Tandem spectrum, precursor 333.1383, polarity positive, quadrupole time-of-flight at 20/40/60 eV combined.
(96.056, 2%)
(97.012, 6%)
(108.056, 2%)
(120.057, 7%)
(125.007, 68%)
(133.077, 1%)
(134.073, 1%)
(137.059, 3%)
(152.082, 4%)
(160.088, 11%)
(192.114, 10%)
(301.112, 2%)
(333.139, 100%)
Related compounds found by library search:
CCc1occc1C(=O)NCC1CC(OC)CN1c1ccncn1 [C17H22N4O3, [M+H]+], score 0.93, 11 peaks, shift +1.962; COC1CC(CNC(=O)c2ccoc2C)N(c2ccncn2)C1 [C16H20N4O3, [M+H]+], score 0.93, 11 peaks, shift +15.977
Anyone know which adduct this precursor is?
[M+H]+
neutral_monoisotopic_mass:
332.1307
Formulas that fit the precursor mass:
C16H20N4O2S (+1.0 ppm), C11H15F3N8O (-3.2 ppm), C9H23ClFN6O2P (+5.3 ppm), C11H26FN2O4PS (-7.4 ppm), C12H26ClFN2O3S (-8.0 ppm); 64 CHNOPSFCl formulas within 10 ppm
Empirical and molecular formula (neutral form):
C16H20N4O2S
Write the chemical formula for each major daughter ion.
192.114 C10H14N3O+, 160.088 C9H10N3+, 125.007 C6H5OS+, 120.057 C6H6N3+, 97.012 C5H5S+
Proposed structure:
COC1CC(CNC(=O)c2cscc2C)N(c2ccncn2)C1
